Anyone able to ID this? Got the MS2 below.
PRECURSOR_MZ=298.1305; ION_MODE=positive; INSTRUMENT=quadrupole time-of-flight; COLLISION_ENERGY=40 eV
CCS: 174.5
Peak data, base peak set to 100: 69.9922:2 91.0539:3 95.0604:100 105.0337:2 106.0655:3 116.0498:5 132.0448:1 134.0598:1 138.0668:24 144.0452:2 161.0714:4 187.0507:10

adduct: [M+H]+
formula: C15H15N5O2
groups: urea; benzene ring; imidazole
smiles: Cn1ccnc1CNC(=O)Nc1cc(-c2ccccc2)on1
name: 3-[(1-methyl-1H-imidazol-2-yl)methyl]-1-(5-phenyl-1,2-oxazol-3-yl)urea
